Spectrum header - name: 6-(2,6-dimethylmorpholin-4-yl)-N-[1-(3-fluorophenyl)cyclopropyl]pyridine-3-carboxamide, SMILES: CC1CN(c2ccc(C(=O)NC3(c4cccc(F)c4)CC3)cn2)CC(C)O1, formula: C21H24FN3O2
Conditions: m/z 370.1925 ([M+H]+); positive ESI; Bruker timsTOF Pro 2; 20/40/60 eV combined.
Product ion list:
mz = { 91.055, 106.065, 118.053, 119.061, 121.040, 133.077, 134.061, 134.084, 135.059, 161.071, 163.087, 189.103, 191.119, 227.105, 255.092, 283.112, 312.151, 352.182, 370.194 };
rel = { 30, 4, 4, 3, 7, 9, 4, 5, 5, 26, 5, 3, 7, 5, 4, 6, 17, 6, 100 };
